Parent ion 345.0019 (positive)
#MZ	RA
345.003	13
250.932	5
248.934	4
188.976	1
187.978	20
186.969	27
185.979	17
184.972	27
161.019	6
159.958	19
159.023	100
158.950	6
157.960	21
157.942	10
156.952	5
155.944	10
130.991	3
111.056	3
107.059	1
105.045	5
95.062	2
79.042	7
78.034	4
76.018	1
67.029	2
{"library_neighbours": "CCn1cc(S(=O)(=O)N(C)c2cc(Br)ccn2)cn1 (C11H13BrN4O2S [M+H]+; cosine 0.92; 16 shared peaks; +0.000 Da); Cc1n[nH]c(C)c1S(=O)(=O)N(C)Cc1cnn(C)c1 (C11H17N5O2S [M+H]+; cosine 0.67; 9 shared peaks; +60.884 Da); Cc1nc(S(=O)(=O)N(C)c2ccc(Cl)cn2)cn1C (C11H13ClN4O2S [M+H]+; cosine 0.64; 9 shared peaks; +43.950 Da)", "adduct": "[M+H]+", "formula": "C11H13BrN4O2S", "fragments": "184.972 C6H6BrN2+; 159.023 C5H7N2O2S+; 157.960 C5H5BrN+", "smiles": "CCn1cc(S(=O)(=O)N(C)c2ncccc2Br)cn1", "name": "N-(3-bromopyridin-2-yl)-1-ethyl-N-methyl-1H-pyrazole-4-sulfonamide", "instrument": "Bruker timsTOF Pro 2", "collision_energy": "stepped 20/40/60 eV", "ccs": "162.0"}
